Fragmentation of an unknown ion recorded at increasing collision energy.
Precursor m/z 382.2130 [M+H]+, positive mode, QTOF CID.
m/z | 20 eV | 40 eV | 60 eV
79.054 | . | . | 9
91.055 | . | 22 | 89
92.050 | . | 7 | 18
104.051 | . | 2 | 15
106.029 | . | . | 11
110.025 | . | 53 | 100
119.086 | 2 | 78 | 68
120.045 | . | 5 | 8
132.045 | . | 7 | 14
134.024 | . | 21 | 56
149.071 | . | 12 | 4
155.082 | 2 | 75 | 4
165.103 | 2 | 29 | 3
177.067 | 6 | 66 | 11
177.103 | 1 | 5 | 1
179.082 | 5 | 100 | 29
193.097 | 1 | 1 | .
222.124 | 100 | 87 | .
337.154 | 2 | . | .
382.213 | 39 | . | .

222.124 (C11H16N3O2+) is most intense at low collision energy but is overtaken by 110.025 (C5H4NO2+) at high collision energy.
{"fragments": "222.124 C11H16N3O2+; 179.082 C9H11N2O2+; 177.067 C9H9N2O2+; 165.103 C9H13N2O+; 155.082 C7H11N2O2+; 149.071 C8H9N2O+; 134.024 C7H4NO2+; 132.045 C8H6NO+", "formula": "C22H27N3O3", "name": "N,N-dimethyl-5-[2-(3-methyl-3-phenylbutanoyl)-2-azabicyclo[2.1.1]hexan-5-yl]-1,3-oxazole-4-carboxamide", "smiles": "N1(C(=O)CC(C)(C)c2ccccc2)CC2CC1C2c1ocnc1C(=O)N(C)C"}
